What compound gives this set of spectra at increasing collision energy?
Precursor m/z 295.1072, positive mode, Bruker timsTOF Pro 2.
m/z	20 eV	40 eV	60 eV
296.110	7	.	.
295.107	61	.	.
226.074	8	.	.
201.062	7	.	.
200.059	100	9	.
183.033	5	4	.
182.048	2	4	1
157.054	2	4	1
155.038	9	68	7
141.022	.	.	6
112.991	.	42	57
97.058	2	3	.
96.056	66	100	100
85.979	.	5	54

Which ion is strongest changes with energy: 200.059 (C8H11ClN3O+) at the low end, 96.056 (C4H6N3+) at the high end.
Q: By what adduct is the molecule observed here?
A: [M+H]+
Q: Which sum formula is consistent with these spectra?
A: C12H15ClN6O
Q: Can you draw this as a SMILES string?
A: CC(C)c1ncc(Cl)c(C(=O)NC(C)c2nc[nH]n2)n1
